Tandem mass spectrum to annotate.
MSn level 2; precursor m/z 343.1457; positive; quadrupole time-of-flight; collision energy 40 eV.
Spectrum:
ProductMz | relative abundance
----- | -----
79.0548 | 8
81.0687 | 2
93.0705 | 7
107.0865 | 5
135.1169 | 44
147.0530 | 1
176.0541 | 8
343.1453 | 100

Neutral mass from [M+Na]+: 343.1457 - 22.9892 = 320.1565 Da.
Elemental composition C17H24N2O2S (+2.0 ppm, RDBE 7), picked from 34 formulas within 10 ppm.
Fragment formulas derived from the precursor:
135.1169 C10H15+, loss of C7H9N2NaO2S
107.0865 C8H11+, loss of C9H13N2NaO2S
93.0705 C7H9+, loss of C10H15N2NaO2S
79.0548 C6H7+, loss of C11H17N2NaO2S
Substructure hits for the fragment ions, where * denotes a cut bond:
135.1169 *C12CC3CC(CC(C3)C1)C2
Our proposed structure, Cc1cc(NC(=O)C(C)SC23CC4CC(CC(C4)C2)C3)no1, matches the formula C17H24N2O2S.
